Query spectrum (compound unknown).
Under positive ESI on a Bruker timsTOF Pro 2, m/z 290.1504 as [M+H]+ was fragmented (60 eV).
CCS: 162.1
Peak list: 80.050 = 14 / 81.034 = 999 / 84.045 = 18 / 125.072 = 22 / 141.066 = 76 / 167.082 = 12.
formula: C15H19N3O3
smiles: Cn1c(CN(Cc2ccco2)C2CC2)cc(=O)n(C)c1=O
